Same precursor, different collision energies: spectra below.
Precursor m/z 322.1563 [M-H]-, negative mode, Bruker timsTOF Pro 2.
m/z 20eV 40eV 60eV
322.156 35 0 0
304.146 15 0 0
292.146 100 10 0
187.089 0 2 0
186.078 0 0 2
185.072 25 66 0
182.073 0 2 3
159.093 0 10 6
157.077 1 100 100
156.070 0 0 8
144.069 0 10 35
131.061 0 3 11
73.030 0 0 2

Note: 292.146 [C18H18N3O-] is the top peak at low CE, replaced by 157.077 [C10H9N2-] once the energy is high.
Fragments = 304.146 C19H18N3O-; 292.146 C18H18N3O-; 185.072 C11H9N2O-; 159.093 C10H11N2-; 157.077 C10H9N2-; 144.069 C9H8N2-; 131.061 C8H7N2-
Formula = C19H21N3O2
Name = N-(2-hydroxy-1-phenylethyl)-3-(4-methyl-1H-1,3-benzodiazol-2-yl)propanamide
Smiles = Cc1cccc2[nH]c(CCC(=O)NC(CO)c3ccccc3)nc12
